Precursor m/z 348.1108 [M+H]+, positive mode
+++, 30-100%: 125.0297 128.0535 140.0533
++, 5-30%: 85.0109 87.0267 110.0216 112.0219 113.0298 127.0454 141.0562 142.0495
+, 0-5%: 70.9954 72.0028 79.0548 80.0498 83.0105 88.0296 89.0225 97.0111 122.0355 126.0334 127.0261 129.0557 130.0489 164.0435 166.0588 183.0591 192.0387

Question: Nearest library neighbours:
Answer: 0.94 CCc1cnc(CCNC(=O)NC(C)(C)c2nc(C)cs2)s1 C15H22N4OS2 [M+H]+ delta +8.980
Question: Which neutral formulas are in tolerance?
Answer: C13H16F3N5OS (+2.2 ppm), C11H19ClN7O2P (+2.6 ppm), C15H14F5N3O (-6.3 ppm), C12H14N9O2P (+7.8 ppm), C13H21F4NOS2 (+10.0 ppm); 80 CHNOPSFCl formulas within 10 ppm
Question: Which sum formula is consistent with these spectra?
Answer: C13H16F3N5OS
Question: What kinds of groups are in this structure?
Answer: urea; pyrazole; thiazole; trifluoromethyl
Question: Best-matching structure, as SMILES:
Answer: CCc1cnc(CCNC(=O)Nc2cnn(CC(F)(F)F)c2)s1
Question: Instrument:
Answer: Bruker timsTOF Pro 2
Question: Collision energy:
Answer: 60 eV
Question: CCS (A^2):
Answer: 179.8
